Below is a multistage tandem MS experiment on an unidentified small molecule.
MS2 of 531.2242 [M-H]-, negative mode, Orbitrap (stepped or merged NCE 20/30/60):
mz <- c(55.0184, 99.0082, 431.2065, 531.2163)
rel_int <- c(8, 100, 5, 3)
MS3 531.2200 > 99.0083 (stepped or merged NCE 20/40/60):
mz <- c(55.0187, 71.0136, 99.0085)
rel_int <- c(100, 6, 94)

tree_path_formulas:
C28H35O10- -(C24H32O7)-> C4H3O3-
1. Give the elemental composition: C28H36O10
2. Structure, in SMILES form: C=C1CCC2C(C)(COC(=O)CCC(=O)O)C(OC(=O)CCC(=O)O)CCC2(C)C1C=CC1=CCOC1=O
3. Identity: Dehydroandrographolide succinate
